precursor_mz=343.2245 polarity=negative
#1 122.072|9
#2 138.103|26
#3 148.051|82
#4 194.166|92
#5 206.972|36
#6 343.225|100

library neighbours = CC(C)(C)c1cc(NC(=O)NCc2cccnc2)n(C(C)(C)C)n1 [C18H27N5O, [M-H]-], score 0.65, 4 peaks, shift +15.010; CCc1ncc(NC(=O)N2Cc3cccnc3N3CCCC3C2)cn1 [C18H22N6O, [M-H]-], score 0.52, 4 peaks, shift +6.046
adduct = [M-H]-
formula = C18H28N6O
fragments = 194.166 C11H20N3-, 148.051 C7H6N3O-, 138.103 C7H12N3-, 122.072 C6H8N3-
smiles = Cc1nccc(CNC(=O)Nc2cc(C(C)(C)C)nn2C(C)(C)C)n1
instrument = Orbitrap ID-X
collision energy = NCE 20%
